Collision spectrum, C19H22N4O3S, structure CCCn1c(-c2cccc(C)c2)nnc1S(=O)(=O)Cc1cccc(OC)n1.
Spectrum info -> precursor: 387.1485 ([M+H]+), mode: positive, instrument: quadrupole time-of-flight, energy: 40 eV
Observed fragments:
over 30%: 122.061 160.088 281.141
5 to 30%: 77.039 138.056 202.135 282.150
Ion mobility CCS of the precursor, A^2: 191.6
